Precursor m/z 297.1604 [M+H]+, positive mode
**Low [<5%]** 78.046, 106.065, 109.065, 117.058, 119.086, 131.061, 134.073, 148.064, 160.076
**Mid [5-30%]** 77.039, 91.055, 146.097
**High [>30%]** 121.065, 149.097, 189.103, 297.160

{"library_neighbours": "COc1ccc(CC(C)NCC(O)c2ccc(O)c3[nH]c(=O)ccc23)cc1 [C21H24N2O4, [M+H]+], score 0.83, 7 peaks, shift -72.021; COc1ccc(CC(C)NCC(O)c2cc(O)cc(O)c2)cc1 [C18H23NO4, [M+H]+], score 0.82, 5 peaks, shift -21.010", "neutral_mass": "296.1525", "formula": "C18H20N2O2", "fragments": "189.103 C11H13N2O+, 149.097 C10H13O+, 146.097 C10H12N+, 121.065 C8H9O+, 91.055 C7H7+", "diagnostic_ions": "91.055 = benzyl/tropylium, 77.039 = phenyl", "rdbe": "10", "groups": "lactam, methoxy, aniline nitrogen, benzene ring", "smiles": "CCC(Nc1ccc2c(c1)C(=O)NC2)c1ccc(OC)cc1", "instrument": "Bruker timsTOF Pro 2", "collision_energy": "20/40/60 eV combined", "ccs": "175.3"}
